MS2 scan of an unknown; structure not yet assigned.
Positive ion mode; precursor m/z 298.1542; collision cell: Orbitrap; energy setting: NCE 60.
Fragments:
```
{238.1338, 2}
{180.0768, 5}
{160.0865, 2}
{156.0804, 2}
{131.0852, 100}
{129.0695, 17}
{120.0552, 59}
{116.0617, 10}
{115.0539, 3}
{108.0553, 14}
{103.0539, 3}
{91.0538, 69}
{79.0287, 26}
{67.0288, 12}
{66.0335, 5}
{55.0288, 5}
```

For [M+H]+ the neutral molecule weighs 298.1542 - 1.0073 = 297.1469.
10 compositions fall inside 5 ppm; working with C17H19N3O2 (-2.7 ppm; RDBE 10).
Given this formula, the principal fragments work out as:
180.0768 C8H10N3O2+, loss of C9H10
131.0852 C10H11+, loss of C7H9N3O2
129.0695 C10H9+, loss of C7H11N3O2
120.0552 C6H6N3+, loss of C11H14O2
116.0617 C9H8+, loss of C8H12N3O2
108.0553 C5H6N3+, loss of C12H14O2
91.0538 C7H7+, loss of C10H13N3O2; benzyl/tropylium
66.0335 C4H4N+, loss of C13H16N2O2
Give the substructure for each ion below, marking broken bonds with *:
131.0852 *CCC(C*)c1ccccc1
129.0695 *CCC(C*)c1ccccc1
91.0538 *C(*)c1ccccc1
66.0335 *C1CCN(*)C1
Taken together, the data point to COC(=O)c1cc(C)nc(N2CCC(c3ccccc3)C2)n1 (C17H19N3O2).
